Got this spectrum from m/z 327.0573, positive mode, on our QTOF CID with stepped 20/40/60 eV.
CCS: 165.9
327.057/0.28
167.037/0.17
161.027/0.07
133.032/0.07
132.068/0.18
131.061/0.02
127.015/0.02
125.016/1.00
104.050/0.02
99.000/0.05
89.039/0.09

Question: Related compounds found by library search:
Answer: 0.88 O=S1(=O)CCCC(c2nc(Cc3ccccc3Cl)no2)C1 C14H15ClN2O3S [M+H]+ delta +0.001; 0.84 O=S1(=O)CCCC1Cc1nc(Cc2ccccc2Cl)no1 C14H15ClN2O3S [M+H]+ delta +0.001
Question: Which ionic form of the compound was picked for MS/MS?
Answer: [M+H]+
Question: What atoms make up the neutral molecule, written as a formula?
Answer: C14H15ClN2O3S
Question: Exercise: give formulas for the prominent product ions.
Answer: 167.037 C8H8ClN2+; 133.032 C5H9O2S+; 132.068 C8H8N2+; 125.016 C7H6Cl+; 89.039 C7H5+
Question: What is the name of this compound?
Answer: 3-({3-[(2-chlorophenyl)methyl]-1,2,4-oxadiazol-5-yl}methyl)-1lambda6-thiolane-1,1-dione
Question: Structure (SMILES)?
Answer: O=S1(=O)CCC(Cc2nc(Cc3ccccc3Cl)no2)C1
